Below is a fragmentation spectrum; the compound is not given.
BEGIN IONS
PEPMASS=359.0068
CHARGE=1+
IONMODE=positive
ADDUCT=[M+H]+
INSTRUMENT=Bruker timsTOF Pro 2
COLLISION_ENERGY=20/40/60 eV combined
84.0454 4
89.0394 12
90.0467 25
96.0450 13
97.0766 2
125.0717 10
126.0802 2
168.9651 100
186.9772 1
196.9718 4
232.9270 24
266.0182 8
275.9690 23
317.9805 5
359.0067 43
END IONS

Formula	C13H15BrN2O3S
Smiles	Brc1ccc(C)c(S(=O)(=O)N(C)Cc2cc(C)no2)c1
